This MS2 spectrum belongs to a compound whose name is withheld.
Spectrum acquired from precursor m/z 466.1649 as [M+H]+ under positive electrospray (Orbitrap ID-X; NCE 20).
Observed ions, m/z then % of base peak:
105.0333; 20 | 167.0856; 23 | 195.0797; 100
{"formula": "C29H23NO5", "smiles": "O=C(OC(C(=O)c1ccccc1)c1ccccc1)c1cccc(N2C(=O)C3CC=CCC3C2=O)c1"}
